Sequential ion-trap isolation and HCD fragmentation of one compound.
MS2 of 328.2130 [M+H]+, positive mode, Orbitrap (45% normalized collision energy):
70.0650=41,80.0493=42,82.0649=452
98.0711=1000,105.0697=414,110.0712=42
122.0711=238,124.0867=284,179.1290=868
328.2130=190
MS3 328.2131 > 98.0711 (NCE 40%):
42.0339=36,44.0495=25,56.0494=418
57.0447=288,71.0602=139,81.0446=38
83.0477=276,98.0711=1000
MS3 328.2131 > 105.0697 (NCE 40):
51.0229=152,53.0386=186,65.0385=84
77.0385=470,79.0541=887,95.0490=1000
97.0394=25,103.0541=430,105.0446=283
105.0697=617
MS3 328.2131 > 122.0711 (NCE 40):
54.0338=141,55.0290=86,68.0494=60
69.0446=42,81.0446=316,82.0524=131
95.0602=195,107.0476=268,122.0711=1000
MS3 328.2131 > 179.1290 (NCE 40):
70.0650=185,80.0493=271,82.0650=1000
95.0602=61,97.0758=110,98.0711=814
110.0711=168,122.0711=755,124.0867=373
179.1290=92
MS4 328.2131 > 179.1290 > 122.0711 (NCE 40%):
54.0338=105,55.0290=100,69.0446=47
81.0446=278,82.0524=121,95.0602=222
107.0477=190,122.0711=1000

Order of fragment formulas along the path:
C18H26N5O+ -(C14H18N2O)-> C4H8N3+
C18H26N5O+ -(C10H17N5O)-> C8H9+
C18H26N5O+ -(C12H18N2O)-> C6H8N3+
C18H26N5O+ -(C9H11NO)-> C9H15N4+ -(C3H7N)-> C6H8N3+
Predicted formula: C18H25N5O
What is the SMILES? Cc1ccc(CNC(=O)CN2CCN(c3nccn3C)CC2)cc1
